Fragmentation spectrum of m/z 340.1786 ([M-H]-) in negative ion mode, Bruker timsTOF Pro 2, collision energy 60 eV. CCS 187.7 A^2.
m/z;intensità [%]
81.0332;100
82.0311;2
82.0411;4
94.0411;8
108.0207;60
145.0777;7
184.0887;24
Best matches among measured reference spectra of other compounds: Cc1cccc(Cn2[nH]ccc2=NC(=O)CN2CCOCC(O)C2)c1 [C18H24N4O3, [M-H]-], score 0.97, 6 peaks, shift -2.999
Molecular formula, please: C18H23N5O2
In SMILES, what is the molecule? Cc1cccc(Cn2[nH]ccc2=NC(=O)CN2CCC(C(N)=O)C2)c1
